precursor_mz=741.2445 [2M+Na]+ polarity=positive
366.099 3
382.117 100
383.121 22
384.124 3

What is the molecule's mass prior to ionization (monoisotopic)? 359.1270
Give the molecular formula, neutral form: C21H17N3O3
Which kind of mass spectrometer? Bruker timsTOF Pro 2
Which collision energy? stepped 20/40/60 eV
Collision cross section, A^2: 259.6
